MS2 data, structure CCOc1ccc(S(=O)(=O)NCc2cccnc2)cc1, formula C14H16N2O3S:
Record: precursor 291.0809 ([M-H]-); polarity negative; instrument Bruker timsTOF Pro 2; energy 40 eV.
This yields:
64.971 <54.9>;
78.035 <15.3>;
92.027 <26.9>;
108.022 <29.1>;
108.024 <7.4>;
120.045 <5.7>;
169.007 <8.0>;
197.072 <100.0>
CCS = 171.7
